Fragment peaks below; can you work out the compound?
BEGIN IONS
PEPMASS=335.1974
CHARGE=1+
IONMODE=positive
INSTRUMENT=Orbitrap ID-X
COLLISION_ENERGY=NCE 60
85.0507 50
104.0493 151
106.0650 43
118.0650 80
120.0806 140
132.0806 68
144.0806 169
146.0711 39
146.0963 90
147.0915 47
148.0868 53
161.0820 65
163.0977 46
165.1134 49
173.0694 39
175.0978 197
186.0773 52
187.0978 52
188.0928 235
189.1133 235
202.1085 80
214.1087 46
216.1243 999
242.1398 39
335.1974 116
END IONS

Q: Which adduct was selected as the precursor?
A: [M+H]+
Q: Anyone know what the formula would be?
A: C19H22N6
Q: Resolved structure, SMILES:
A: c1ccc(N2CCN(c3c4c(nc5ncnn35)CCCC4)CC2)cc1
